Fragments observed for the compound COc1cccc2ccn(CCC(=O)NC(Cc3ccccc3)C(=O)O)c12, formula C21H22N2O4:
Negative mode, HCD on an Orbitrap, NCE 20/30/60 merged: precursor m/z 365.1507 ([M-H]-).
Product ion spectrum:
{"mz_array": [131.037, 146.060, 218.081, 164.070, 365.148, 174.091, 147.044, 91.054, 70.029, 82.029, 72.008, 118.065], "intensity_array": [1.00, 0.82, 0.79, 0.20, 0.14, 0.11, 0.08, 0.05, 0.04, 0.04, 0.03, 0.02], "ion": ["C8H5NO-", "C9H8NO-", "C12H12NO3-", "C9H10NO2-", "C21H21N2O4-", "C11H12NO-", "C9H7O2-", "C7H7-", "C3H4NO-", "C4H4NO-", "C2H2NO2-", "C8H8N-"]}
